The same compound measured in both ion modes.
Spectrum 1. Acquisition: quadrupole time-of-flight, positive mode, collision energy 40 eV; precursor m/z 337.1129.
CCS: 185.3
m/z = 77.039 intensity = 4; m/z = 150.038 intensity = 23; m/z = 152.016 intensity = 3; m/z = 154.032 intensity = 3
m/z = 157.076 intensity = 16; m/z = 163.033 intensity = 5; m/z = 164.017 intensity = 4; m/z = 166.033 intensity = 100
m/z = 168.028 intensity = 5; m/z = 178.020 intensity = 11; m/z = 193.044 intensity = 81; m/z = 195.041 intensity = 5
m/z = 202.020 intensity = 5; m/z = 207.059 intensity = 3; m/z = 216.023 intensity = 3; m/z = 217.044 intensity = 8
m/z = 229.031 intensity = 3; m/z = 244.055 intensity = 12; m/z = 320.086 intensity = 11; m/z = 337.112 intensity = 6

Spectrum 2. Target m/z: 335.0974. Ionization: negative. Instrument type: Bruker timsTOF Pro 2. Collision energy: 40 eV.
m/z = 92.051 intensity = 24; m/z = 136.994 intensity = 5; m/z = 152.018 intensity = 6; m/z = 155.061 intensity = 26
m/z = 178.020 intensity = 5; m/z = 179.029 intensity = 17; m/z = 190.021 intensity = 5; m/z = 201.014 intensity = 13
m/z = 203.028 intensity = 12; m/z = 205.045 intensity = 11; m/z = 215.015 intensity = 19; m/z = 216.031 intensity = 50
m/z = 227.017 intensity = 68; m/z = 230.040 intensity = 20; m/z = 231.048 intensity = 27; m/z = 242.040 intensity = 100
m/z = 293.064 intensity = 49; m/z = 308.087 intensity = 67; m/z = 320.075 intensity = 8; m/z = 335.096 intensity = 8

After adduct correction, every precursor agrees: 336.1056 from 337.1129 as [M+H]+, 336.1047 from 335.0974 as [M-H]-.
{"formula": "C18H16N4OS", "fragments": "from the [M-H]- precursor, 242.040 C12H8N3OS-; 230.040 C11H8N3OS-; 227.017 C11H5N3OS-; 215.015 C10H5N3OS-; 155.061 C10H7N2-", "smiles": "CCc1cc2c(=O)[nH]c(Cc3cnn(-c4ccccc4)c3)nc2s1"}
